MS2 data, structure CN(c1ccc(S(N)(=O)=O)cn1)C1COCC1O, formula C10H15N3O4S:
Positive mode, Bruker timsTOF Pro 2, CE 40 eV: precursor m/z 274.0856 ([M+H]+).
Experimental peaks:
Intense: m/z 212.050 [C8H10N3O2S+]
Moderate: m/z 132.069 [C8H8N2+],133.077 [C8H9N2+],188.049 [C6H10N3O2S+],194.106 [C10H14N2O2+],198.034 [C7H8N3O2S+],200.050 [C7H10N3O2S+],274.087 [C10H16N3O4S+]
Faint: m/z 107.061 [C6H7N2+],108.069 [C6H8N2+],120.069 [C7H8N2+],159.023 [C5H7N2O2S+],172.030 [C6H8N2O2S+],176.096 [C10H12N2O+],186.034 [C6H8N3O2S+],187.042,193.098 [C10H13N2O2+],214.066 [C8H12N3O2S+],226.065 [C9H12N3O2S+],230.060 [C8H12N3O3S+]
